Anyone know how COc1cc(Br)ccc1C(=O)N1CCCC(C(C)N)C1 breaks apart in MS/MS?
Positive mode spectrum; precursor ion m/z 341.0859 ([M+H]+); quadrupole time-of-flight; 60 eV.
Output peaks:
s (above 30% of base peak):
154.9498, 169.9367, 212.9557
m (5-30%):
78.0467, 182.9446, 182.9561, 197.9321
w (below 5%):
141.9422, 156.9657, 184.9604
Collision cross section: 172.6
